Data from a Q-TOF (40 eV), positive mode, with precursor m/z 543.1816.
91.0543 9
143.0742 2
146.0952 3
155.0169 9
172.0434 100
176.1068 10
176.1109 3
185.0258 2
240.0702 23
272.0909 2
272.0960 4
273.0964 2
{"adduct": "[2M+H]+", "formula": "C12H17NO4S", "smiles": "COCc1cccc(S(=O)(=O)NC2CCOC2)c1"}
